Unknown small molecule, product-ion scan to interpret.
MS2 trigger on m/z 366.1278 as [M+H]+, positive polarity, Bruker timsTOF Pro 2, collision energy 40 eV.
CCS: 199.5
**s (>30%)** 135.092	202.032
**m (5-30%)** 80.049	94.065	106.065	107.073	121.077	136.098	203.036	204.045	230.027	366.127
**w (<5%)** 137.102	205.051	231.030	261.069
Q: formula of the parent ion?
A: C20H20N3O2S+
Q: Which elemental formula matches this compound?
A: C20H19N3O2S
Q: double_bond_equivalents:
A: 13
Q: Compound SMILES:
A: CC(c1ccncc1)N(C)C(=O)c1cnc(-c2ccc3c(c2)CCO3)s1
